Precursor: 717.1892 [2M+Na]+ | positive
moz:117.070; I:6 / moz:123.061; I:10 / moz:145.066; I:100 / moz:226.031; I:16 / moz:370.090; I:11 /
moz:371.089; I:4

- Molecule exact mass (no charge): 347.0991
- Which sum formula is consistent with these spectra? C18H18FNO3S
- Deduced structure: S(=O)(=O)(Cc1ccc(C)cc1F)NC(C)c1cc2ccccc2o1
- Instrument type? Bruker timsTOF Pro 2
- CE: 60 eV
- CCS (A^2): 252.2
